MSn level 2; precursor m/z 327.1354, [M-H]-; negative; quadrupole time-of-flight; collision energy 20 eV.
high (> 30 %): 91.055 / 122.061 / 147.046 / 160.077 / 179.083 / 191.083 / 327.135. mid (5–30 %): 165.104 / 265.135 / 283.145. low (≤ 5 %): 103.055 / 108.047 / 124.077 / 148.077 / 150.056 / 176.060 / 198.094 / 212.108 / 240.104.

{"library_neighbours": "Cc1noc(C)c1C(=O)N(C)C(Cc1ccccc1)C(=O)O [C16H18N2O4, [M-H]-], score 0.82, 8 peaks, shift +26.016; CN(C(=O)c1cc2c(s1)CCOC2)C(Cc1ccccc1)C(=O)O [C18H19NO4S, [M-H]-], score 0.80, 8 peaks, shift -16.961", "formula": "C18H20N2O4", "fragments": "191.083 C10H11N2O2-; 179.083 C9H11N2O2-; 160.077 C10H10NO-; 122.061 C7H8NO-; 91.055 C7H7-", "rdbe": "10", "groups": "carboxylic acid; amide; benzene ring", "smiles": "Cc1nc(C2CC2)oc1C(=O)N(C)C(Cc1ccccc1)C(=O)O"}
